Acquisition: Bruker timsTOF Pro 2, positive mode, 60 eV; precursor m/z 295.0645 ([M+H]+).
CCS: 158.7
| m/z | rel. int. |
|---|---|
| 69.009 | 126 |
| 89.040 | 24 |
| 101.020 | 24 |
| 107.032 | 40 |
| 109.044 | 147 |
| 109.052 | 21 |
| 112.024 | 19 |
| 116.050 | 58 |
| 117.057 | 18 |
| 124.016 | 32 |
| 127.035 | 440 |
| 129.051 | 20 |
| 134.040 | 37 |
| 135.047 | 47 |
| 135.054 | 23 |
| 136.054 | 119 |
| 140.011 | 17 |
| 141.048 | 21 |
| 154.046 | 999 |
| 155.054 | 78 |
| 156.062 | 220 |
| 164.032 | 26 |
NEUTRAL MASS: 294.0564
CANDIDATE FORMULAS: C15H16ClO2P (-1.4 ppm), C12H8F2N4O3 (+2.6 ppm), C11H13ClF2N2O3 (-3.6 ppm), C8H7FN10S (+4.2 ppm); 60 CHNOPSFCl formulas within 10 ppm
FORMULA: C12H8F2N4O3
DIAGNOSTIC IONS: 109.044 = fluorobenzyl
SMILES: O=C(c1n[nH]cc1[N+](=O)[O-])N1CCc2c(F)cc(F)cc21
NAME: 4,6-difluoro-1-(4-nitro-1H-pyrazole-3-carbonyl)-2,3-dihydro-1H-indole
